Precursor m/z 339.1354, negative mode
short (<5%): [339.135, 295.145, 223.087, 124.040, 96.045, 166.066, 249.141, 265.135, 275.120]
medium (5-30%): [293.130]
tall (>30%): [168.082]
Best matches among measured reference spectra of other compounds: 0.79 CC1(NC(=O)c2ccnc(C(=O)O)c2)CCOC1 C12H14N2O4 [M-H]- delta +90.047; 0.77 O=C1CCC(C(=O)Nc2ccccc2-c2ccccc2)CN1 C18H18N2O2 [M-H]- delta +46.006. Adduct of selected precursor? [M-H]-. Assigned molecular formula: C19H20N2O4. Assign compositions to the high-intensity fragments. 293.130 C18H17N2O2-; 168.082 C12H10N-. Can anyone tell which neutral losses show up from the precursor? CH2O2 (formic acid (or H2O + CO)) to 293.130. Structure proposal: c1(C(=O)N2CCCC(O)(C(=O)O)C2)cc(C2CC2)nc2ccccc12. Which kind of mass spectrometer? Bruker timsTOF Pro 2. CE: 40 eV. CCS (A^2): 257.4.
